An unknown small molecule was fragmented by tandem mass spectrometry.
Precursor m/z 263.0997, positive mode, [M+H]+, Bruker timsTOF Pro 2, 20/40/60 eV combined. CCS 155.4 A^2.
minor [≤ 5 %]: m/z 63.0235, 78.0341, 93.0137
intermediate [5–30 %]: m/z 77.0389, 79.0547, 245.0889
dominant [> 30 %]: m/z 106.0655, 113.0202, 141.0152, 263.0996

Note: [M+H]+ assumed; M = 263.0997 - 1.0073 = 262.0924 Da.
Within 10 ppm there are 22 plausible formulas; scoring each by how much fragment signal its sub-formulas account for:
C9H18N4OS2 +0.8 ppm, 100%
C11H13F3N2O2 -1.9 ppm, 100%
C14H12F2N2O +2.5 ppm, 100%
While C14H12F2N2O and C9H18N4OS2 explain an equal share of the peaks, the assignment goes to C14H12F2N2O (+2.5 ppm, RDBE 9).
Annotated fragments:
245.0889 C14H11F2N2+, loss of water (H2O)
141.0152 C7H3F2O+, loss of C7H10N2
113.0202 C6H3F2+, loss of C8H10N2O
106.0655 C7H8N+, loss of C7H5F2NO
77.0389 C6H5+, loss of C8H8F2N2O; phenyl
Result: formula C14H12F2N2O, SMILES Cc1cccnc1CNC(=O)c1cccc(F)c1F
